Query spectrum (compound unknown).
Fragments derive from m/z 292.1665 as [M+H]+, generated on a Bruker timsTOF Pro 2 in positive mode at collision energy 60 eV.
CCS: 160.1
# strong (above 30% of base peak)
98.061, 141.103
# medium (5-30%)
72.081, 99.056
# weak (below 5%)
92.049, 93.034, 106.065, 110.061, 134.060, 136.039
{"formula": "C15H21N3O3", "smiles": "CC(=O)Nc1cccc(OCCNC(=O)N2CCCC2)c1", "name": "N-[2-(3-acetamidophenoxy)ethyl]pyrrolidine-1-carboxamide"}
